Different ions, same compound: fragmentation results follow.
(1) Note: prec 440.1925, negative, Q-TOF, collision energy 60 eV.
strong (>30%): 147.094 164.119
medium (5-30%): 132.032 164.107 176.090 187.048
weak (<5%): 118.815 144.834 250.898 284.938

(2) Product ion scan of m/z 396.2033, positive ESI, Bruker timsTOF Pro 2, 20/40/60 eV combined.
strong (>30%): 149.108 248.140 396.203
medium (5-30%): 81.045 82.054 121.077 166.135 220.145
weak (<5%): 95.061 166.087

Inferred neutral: 395.1943 from 440.1925 as [M+HCOO]-, 395.1960 from 396.2033 as [M+H]+
Identify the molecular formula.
C21H25N5O3
Annotate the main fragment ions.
from the [M+H]+ precursor, 248.140 C13H18N3O2+; 220.145 C12H18N3O+; 166.135 C9H16N3+; 149.108 C9H13N2+; 81.045 C4H5N2+
Which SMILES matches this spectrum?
n1cc[nH]c1CC1CCN(C(=O)CCc2nc(-c3ccc(OC)cc3)no2)CC1
